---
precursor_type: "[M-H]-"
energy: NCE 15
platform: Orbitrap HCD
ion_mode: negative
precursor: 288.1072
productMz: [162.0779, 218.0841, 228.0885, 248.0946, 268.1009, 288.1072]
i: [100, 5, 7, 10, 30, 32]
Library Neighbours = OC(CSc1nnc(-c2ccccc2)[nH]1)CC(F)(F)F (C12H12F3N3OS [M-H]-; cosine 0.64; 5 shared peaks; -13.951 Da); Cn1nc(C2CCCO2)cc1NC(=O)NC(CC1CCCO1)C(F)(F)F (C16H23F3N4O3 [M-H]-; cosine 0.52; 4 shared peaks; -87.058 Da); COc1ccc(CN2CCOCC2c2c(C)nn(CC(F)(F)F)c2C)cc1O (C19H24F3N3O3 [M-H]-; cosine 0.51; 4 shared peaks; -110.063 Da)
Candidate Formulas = C11H22F3NS2 (-0.3 ppm), C8H21ClFN5OS (+1.9 ppm), C11H14F3N5O (-2.0 ppm); 11 CHNOPSFCl formulas within 5 ppm
Formula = C11H14F3N5O
Fragments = 268.1009 C11H12F2N5O-, 248.0946 C11H11FN5O-, 228.0885 C11H10N5O-, 218.0841 C10H9FN5-, 162.0779 C7H8N5-
Smiles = Cc1nc(NC(CO)CC(F)(F)F)c2cnn(C)c2n1
